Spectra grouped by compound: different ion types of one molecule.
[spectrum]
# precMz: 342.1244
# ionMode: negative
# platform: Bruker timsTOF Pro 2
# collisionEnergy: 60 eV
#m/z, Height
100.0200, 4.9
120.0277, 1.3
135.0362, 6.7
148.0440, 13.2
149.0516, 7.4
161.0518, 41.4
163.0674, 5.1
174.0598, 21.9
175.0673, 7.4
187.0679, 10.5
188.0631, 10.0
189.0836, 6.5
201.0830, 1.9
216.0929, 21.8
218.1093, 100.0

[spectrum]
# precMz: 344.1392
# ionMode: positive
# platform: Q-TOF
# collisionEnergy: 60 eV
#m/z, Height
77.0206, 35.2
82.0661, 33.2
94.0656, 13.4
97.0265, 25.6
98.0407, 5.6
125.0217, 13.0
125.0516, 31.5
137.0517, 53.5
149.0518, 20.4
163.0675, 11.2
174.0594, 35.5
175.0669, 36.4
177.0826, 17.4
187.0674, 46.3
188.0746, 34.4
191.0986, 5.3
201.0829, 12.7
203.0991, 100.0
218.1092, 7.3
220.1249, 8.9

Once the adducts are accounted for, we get 343.1317 from 342.1244 as [M-H]-; 343.1319 from 344.1392 as [M+H]+.
Q: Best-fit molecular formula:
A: C16H17F4N3O
Q: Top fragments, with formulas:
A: from the [M-H]- precursor, 218.1093 C12H13FN3-, 216.0929 C12H11FN3-, 174.0598 C10H7FN2-, 161.0518 C9H6FN2-, 148.0440 C8H5FN2-
Q: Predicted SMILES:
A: O=C(CCC(F)(F)F)N1CCC(c2nc3c(F)cccc3[nH]2)CC1
